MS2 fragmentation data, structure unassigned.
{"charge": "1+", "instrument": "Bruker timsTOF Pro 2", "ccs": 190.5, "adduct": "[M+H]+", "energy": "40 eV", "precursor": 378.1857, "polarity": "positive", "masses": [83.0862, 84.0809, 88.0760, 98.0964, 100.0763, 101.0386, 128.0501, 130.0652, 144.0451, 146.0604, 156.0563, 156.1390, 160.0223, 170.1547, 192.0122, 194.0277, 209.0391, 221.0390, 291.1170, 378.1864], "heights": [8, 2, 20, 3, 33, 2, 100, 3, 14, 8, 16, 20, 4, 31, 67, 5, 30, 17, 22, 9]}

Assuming [M+H]+, what neutral mass results? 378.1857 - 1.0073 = 377.1784 Da.
Filtering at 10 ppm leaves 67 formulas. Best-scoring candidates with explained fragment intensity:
C27H23NO +1.2 ppm, 66%
C17H21F2N7O +2.3 ppm, 76%
C19H27N3O3S +2.9 ppm, 98%
We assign C19H27N3O3S, which fits the MS/MS peaks best (+2.9 ppm; RDBE = 8).
Breaking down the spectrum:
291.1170 C15H19N2O2S+, loss of morpholine (C4H9NO)
194.0277 C9H8NO2S+, loss of C10H20N2O
192.0122 C9H6NO2S+, loss of C10H22N2O
170.1547 C10H20NO+, loss of C9H8N2O2S
156.1390 C9H18NO+, loss of C10H10N2O2S
128.0501 C9H6N+, loss of C10H22N2O3S
100.0763 C5H10NO+, loss of C14H18N2O2S; methylene-morpholinium
88.0760 C4H10NO+, loss of C15H18N2O2S
83.0862 C6H11+, loss of C13H17N3O3S
Each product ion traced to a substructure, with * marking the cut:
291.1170 *C(CNS(=O)(=O)c1cccc2cnccc12)CC(C)C
194.0277 *S(=O)(=O)c1cccc2cnccc12
192.0122 *S(=O)(=O)c1cccc2cnccc12
170.1547 *CC(CC(C)C)N1CCOCC1
Confirmed: CC(C)CC(CNS(=O)(=O)c1cccc2cnccc12)N1CCOCC1 (C19H27N3O3S).
